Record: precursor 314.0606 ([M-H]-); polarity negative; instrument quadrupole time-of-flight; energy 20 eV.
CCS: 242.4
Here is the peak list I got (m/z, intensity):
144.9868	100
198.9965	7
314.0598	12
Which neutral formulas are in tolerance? C14H15ClFNO4 (+1.6 ppm), C16H6FN7 (+3.2 ppm), C8H13F3N5O3P (-9.3 ppm), C9H13ClF3N5O2 (-9.9 ppm); 64 CHNOPSFCl formulas within 10 ppm. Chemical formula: C14H15ClFNO4. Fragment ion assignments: 198.9965 C9H5ClFO2-; 144.9868 C6H3ClFO-. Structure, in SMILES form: CC(Oc1ccc(F)cc1Cl)C(=O)N1CCCC1C(=O)O. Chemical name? 1-[2-(2-chloro-4-fluorophenoxy)propanoyl]pyrrolidine-2-carboxylic acid.
